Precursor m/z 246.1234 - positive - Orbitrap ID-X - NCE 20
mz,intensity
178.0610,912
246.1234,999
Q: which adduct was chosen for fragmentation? [M+H]+. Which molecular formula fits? C13H15N3O2. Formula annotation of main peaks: 178.0610 C8H8N3O2+. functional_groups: carboxylic acid, pyridine, pyrazole. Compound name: 1-cyclopentyl-6-methyl-1H-pyrazolo[3,4-b]pyridine-4-carboxylic acid. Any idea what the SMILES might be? Cc1cc(C(=O)O)c2cnn(C3CCCC3)c2n1.
